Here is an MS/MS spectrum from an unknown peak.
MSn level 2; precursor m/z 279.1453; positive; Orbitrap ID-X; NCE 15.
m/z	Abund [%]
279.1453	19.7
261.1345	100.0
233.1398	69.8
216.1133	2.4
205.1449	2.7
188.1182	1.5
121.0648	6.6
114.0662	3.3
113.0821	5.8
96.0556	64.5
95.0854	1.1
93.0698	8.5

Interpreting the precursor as [M+H]+ gives M = 279.1453 - 1.0073, i.e. 278.1380 Da.
Got 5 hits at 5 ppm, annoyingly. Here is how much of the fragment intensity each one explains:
C13H18N4O3 +0.5 ppm, 100%
C13H26O2S2 +2.2 ppm, 64%
C8H19ClN8O +3.6 ppm, 69%
m/z 233.1398 cannot arise from C8H19ClN8O, but from C13H18N4O3 it is readily C12H17N4O+.
Chosen: C13H18N4O3. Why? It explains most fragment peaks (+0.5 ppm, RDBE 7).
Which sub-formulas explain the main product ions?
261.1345 C13H17N4O2+, loss of water (H2O)
233.1398 C12H17N4O+, loss of formic acid (or H2O + CO) (CH2O2)
121.0648 C8H9O+, loss of C5H10N4O2
113.0821 C4H9N4+, loss of C9H10O3
96.0556 C4H6N3+, loss of C9H13NO3
93.0698 C7H9+, loss of C6H10N4O3
Candidate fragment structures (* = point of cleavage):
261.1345 *C(=O)C1(C(=O)NCc2cnn(C)n2)CC2(CCC2)C1
233.1398 *C1(C(=O)NCc2cnn(C)n2)CC2(CCC2)C1
113.0821 *NCc1cnn(C)n1
96.0556 *Cc1cnn(C)n1
The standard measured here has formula C13H18N4O3 and structure Cn1ncc(CNC(=O)C2(C(=O)O)CC3(CCC3)C2)n1.
